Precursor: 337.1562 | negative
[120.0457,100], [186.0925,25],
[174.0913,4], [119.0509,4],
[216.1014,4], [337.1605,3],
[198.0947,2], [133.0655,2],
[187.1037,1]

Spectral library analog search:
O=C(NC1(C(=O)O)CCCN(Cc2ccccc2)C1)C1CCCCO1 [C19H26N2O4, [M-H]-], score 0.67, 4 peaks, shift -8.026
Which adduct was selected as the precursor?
[M-H]-
Candidate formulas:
C20H22N2O3 (+1.3 ppm), C20H25ClF2 (+6.5 ppm), C15H28F2N2S2 (-8.0 ppm), C18H21F3N2O (+8.5 ppm), C16H18N8O (+9.2 ppm); 45 CHNOPSFCl formulas within 10 ppm
Predicted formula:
C20H22N2O3
What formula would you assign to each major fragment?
186.0925 C12H12NO-, 174.0913 C11H12NO-, 120.0457 C7H6NO-
What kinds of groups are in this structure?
amide, benzene ring
What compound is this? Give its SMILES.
O=C(NCC1(NC(=O)c2ccccc2)CCOCC1)c1ccccc1
Instrument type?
Bruker timsTOF Pro 2
CE:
40 eV
CCS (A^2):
185.3
